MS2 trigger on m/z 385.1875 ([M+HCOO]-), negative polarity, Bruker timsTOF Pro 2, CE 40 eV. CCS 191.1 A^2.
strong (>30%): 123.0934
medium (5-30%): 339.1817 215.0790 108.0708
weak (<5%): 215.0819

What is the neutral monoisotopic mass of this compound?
340.1899
Candidate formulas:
C19H24N4O2 (-1.8 ppm), C12H21FN10O (+2.7 ppm), C12H29FN6S2 (+4.1 ppm), C14H30ClFN4S (+8.6 ppm); 36 CHNOPSFCl formulas within 10 ppm
Formula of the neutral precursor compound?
C19H24N4O2
Fragment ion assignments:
339.1817 C19H23N4O2-, 215.0819 C12H11N2O2-, 123.0934 C7H11N2-, 108.0708 C6H8N2-
Groups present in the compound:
amide, benzene ring, pyrazole
Structure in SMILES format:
Cc1n[nH]c(C(C)C)c1C(=O)NCc1ccc(C(=O)NC2CC2)cc1
